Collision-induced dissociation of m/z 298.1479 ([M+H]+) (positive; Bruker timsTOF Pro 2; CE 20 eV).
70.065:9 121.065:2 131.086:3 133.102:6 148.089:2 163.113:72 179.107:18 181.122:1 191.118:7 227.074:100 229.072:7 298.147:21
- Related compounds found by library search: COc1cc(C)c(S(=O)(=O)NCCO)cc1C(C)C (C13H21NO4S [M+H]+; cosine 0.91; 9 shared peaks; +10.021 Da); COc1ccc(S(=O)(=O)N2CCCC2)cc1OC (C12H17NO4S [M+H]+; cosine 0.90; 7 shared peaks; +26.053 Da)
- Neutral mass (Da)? 297.1399
- Possible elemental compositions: C15H23NO3S (+2.6 ppm), C16H16FN5 (+5.6 ppm), C13H20FN5S (-5.8 ppm), C9H24N5O2PS (+6.0 ppm); 19 CHNOPSFCl formulas within 10 ppm
- Formula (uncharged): C15H23NO3S
- Note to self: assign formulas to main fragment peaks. 227.074 C11H15O3S+; 163.113 C11H15O+; 70.065 C4H8N+
- Neutral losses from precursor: C4H9N (pyrrolidine) to 227.074
- What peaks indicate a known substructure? 70.065 = pyrrolinium (proline/pyrrolidine immonium)
- Write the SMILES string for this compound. O(C)c1cc(C)c(S(=O)(=O)N2CCCC2)cc1C(C)C
